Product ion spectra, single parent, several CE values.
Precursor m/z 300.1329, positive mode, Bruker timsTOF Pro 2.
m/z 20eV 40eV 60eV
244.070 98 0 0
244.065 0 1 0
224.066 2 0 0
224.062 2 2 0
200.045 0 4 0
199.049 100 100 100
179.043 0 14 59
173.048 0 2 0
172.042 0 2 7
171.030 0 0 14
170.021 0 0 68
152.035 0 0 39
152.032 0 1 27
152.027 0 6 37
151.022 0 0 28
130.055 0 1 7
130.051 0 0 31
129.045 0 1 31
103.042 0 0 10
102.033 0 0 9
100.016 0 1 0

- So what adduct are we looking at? [M+H]+
- What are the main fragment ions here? 244.070 C10H9F3N3O+, 199.049 C9H6F3N2+, 171.030 C8H4F3N+, 170.021 C8H3F3N+, 129.045 C8H5N2+
- Neutral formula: C14H16F3N3O
- Write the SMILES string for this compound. CC(C)(C)NC(=O)CNc1ccc(C#N)c(C(F)(F)F)c1
- Which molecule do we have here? N-tert-butyl-2-{[4-cyano-3-(trifluoromethyl)phenyl]amino}acetamide
